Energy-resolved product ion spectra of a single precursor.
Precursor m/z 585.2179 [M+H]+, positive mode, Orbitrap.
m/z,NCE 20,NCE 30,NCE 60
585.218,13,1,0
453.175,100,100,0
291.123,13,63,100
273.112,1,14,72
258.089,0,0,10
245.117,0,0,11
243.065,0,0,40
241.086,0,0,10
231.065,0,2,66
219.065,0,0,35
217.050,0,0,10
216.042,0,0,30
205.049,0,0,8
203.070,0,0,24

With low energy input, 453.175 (C22H29O10+) is the prominent product ion; with high energy input, 291.123 (C16H19O5+) is.
{"fragments": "453.175 C22H29O10+; 291.123 C16H19O5+; 273.112 C16H17O4+; 245.117 C15H17O3+; 243.065 C14H11O4+; 231.065 C13H11O4+; 219.065 C12H11O4+; 217.050 C12H9O4+", "formula": "C27H36O14", "class": "Benzopyrans", "smiles": "COc1c2c(cc3oc(C)cc(=O)c13)OC(C(C)(C)OC1OC(COC3OCC(O)(CO)C3O)C(O)C(O)C1O)C2"}
